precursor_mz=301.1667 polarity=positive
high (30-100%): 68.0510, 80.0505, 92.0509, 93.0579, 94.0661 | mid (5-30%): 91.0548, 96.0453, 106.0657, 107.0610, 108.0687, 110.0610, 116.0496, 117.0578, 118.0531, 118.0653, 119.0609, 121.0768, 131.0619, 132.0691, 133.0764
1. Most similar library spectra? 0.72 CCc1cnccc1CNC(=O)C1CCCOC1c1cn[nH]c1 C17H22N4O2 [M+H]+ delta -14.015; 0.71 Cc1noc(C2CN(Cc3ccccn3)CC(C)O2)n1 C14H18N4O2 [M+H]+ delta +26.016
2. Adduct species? [M+H]+
3. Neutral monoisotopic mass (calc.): 300.1586
4. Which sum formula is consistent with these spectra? C16H20N4O2
5. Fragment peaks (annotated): 94.0661 C6H8N+; 92.0509 C6H6N+; 80.0505 C5H6N+
6. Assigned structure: Cc1noc(C)c1CNC1CC(=O)N(C)C1c1cccnc1
7. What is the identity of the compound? (4R,5S)-4-{[(3,5-dimethyl-1,2-oxazol-4-yl)methyl]amino}-1-methyl-5-(pyridin-3-yl)pyrrolidin-2-one
8. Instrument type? Bruker timsTOF Pro 2
9. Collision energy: 60 eV
10. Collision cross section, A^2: 167.8
